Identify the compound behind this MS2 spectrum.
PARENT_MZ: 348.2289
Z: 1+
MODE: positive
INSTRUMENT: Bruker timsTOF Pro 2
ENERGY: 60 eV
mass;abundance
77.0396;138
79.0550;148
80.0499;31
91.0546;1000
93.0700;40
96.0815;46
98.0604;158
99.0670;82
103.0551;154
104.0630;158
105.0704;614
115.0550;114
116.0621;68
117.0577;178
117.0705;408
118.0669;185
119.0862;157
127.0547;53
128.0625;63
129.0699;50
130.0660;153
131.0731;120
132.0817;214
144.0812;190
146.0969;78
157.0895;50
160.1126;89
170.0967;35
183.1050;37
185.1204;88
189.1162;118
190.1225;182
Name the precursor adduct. [M+H]+. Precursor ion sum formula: C19H30N3O3+. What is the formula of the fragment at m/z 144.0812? C10H10N+. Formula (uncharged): C19H29N3O3. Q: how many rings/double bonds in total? 7. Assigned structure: NC(=O)CC1(O)CCCN(Cc2ccc(CN3CCOCC3)cc2)C1. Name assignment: 2-[3-hydroxy-1-({4-[(morpholin-4-yl)methyl]phenyl}methyl)piperidin-3-yl]acetamide.
